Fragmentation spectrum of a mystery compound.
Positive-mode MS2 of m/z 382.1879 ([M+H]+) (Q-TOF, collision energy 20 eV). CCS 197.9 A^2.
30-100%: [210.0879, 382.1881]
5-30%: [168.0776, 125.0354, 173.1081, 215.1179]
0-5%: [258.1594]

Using [M+H]+, the arithmetic 382.1879 - 1.0073 gives 381.1806 Da for M.
Q: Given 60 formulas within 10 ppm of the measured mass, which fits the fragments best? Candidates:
C20H23N5O3 +1.4 ppm, 100%
C17H24FN5O4 -1.6 ppm, 100%
C18H28N3O4P -2.9 ppm, 100%
Result: C20H23N5O3 (+1.4 ppm, RDBE 12). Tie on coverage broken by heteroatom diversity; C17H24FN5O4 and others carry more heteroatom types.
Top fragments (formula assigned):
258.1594 C15H20N3O+, loss of C5H4N2O2
215.1179 C13H15N2O+, loss of C7H9N3O2
210.0879 C9H12N3O3+, loss of C11H12N2
173.1081 C11H13N2+, loss of C9H11N3O3
168.0776 C7H10N3O2+, loss of C13H14N2O
125.0354 C5H5N2O2+, loss of C15H19N3O
These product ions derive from Cc1nn(-c2ccccc2)c(C)c1C1COCCN1C(=O)c1cn(C)c(=O)[nH]1, molecular formula C20H23N5O3.
